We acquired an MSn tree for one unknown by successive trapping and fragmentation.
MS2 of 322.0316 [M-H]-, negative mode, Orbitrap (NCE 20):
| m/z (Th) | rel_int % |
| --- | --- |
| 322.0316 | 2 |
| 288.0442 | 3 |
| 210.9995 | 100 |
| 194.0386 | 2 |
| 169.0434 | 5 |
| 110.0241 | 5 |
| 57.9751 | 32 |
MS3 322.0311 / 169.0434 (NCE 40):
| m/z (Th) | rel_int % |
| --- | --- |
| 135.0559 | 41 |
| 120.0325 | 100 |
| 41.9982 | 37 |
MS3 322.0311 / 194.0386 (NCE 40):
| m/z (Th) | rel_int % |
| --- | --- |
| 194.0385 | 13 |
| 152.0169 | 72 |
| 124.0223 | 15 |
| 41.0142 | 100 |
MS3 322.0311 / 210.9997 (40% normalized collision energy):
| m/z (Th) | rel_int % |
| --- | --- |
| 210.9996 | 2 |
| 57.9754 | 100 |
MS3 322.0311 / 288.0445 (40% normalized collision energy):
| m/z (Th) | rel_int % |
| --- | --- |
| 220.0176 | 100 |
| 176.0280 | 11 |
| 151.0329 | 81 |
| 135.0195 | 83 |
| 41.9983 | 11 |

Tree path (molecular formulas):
C13H12N3O3S2-, minus C6H3NO2S gives C7H9N2OS-
C13H12N3O3S2-, minus C5H5NO2 gives C8H7N2OS2-
C13H12N3O3S2-, minus H2S gives C13H10N3O3S-
formula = C13H13N3O3S2
smiles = Cc1sc(NC(=S)NC(=O)c2ccco2)c(C(N)=O)c1C
